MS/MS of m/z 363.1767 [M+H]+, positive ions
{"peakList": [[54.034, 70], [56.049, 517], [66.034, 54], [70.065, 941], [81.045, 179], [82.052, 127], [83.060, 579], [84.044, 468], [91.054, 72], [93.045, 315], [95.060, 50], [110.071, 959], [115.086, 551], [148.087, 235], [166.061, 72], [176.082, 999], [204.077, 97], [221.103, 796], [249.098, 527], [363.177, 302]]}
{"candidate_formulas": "C16H22N6O4 (-2.3 ppm), C18H25F3O4 (-3.0 ppm), C24H23FO2 (+3.4 ppm), C17H31O4PS (+3.7 ppm); 33 CHNOPSFCl formulas within 5 ppm", "formula": "C16H22N6O4", "fragments": "221.103 C10H13N4O2+; 176.082 C9H10N3O+; 110.071 C5H8N3+; 83.060 C4H7N2+; 70.065 C4H8N+", "diagnostic_ions": "110.071 = histidine immonium, 70.065 = pyrrolinium (proline/pyrrolidine immonium)", "rdbe": "9", "class": "Carboxylic acids and derivatives / Amino acids, peptides, and analogues", "np_class": "Amino acids and Peptides / Small peptides / Tripeptides", "smiles": "NC(=O)C1CCCN1C(=O)C(Cc1cnc[nH]1)NC(=O)C1CCC(=O)N1", "name": "protirelin", "main_family": "Hominidae", "instrument": "Orbitrap ID-X, MSn scans merged into one pseudo-MS2", "collision_energy": "NCE 20/30/40/60 merged"}
